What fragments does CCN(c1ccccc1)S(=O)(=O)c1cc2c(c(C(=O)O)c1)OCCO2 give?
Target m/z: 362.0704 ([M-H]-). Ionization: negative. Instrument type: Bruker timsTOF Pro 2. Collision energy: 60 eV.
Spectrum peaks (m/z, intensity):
STRONG, 30-100%: 120.0829 [C8H10N-],118.0670 [C8H8N-]. MEDIUM, 5-30%: 92.0511 [C6H6N-]. WEAK, 0-5%: 77.0394 [C6H5-].
